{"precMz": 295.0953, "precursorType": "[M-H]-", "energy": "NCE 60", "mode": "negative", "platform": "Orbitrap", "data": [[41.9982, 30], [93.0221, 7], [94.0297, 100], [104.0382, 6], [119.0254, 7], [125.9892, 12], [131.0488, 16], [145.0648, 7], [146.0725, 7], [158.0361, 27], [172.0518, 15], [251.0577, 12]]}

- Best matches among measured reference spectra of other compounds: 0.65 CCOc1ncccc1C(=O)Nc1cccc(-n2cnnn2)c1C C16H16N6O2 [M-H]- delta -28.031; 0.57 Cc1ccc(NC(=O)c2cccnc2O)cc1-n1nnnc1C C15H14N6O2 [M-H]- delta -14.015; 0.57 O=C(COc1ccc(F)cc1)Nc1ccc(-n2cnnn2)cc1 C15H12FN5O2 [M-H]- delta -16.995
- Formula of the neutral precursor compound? C14H12N6O2
- To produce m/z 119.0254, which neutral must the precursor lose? C8H8N4O
- Enter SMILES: Cc1nnnn1-c1cccc(NC(=O)c2ccc(=O)[nH]c2)c1
